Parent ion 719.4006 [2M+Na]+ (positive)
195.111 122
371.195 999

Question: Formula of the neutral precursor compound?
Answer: C19H28N2O4
Question: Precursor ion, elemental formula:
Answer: C38H56N4NaO8+
Question: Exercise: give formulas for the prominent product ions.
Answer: 371.195 C19H28N2NaO4+; 195.111 C8H16N2NaO2+
Question: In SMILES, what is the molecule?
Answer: CC(C)(C)C(=O)NCCC(=O)NC(C)(C)c1ccc2c(c1)OCCO2
Question: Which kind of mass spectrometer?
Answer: Bruker timsTOF Pro 2
Question: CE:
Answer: stepped 20/40/60 eV
Question: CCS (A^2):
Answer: 259.6
